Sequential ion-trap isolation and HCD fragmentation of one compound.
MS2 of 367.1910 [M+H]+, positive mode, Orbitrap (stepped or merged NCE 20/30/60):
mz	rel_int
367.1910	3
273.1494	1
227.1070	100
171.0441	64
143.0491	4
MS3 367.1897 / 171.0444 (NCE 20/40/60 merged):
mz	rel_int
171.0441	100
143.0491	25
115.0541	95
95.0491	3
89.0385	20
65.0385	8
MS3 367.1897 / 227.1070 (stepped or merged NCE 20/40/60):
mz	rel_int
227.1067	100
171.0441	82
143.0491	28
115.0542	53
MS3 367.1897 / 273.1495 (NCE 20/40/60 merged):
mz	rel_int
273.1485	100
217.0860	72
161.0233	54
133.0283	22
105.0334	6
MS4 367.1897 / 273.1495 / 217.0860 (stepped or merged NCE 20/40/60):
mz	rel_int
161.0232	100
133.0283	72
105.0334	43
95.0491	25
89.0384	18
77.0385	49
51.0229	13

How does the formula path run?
C23H27O4+, minus C12H20O2 gives C11H7O2+
C23H27O4+, minus C8H12O2 gives C15H15O2+
C23H27O4+, minus C6H6O gives C17H21O3+, minus C4H8 gives C13H13O3+
Formula: C23H26O4
Smiles: CC1(C)CC(=O)C(C2C3=C(CC(C)(C)CC3=O)Oc3ccccc32)C(=O)C1
